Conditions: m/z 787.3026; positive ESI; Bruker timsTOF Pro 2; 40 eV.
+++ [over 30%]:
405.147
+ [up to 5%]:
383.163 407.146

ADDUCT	[2M+Na]+
FORMULA	C18H26N2O5S
